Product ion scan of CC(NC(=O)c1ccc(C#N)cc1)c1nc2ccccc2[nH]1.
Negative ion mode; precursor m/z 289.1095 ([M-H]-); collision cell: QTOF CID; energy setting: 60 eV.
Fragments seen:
{"mzs": [143.062, 117.046, 102.035, 141.046], "intensities": [1000, 512, 251, 183], "ion": ["C9H7N2-", "C7H5N2-", "C7H4N-", "C9H5N2-"]}
